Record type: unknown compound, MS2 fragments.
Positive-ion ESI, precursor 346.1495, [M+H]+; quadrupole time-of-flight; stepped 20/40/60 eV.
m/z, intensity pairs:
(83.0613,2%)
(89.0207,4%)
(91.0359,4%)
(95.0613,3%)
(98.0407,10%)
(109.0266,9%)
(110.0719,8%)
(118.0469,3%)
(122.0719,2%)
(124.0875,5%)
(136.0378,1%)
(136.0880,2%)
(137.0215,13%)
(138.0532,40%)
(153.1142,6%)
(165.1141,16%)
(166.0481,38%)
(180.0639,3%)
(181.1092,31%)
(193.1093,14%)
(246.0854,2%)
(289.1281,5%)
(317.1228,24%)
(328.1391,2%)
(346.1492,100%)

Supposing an [M+H]+ ion, M works out to 346.1495 - 1.0073 = 345.1422 Da.
Accurate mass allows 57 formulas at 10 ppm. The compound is C14H18F3N5O2 (+2.8 ppm, 7 rings plus double bonds).
Subformula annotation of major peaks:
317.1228 C13H16F3N4O2+, loss of CH3N
289.1281 C12H16F3N4O+, loss of C2H3NO
166.0481 C6H7F3NO+, loss of C8H12N4O
138.0532 C5H7F3N+, loss of C9H12N4O2
137.0215 C5H4F3O+, loss of C9H15N5O
124.0875 C6H10N3+, loss of C8H9F3N2O2
109.0266 C4H4F3+, loss of C10H15N5O2
Bond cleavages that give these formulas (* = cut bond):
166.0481 *C(=O)C1CNCC1C(F)(F)F
138.0532 *C1CNCC1C(F)(F)F
124.0875 *CCN(*)c1cnn(C)c1
The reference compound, Cn1cc(N2CCN(C(=O)C3CNCC3C(F)(F)F)CC2=O)cn1, has the formula C14H18F3N5O2.
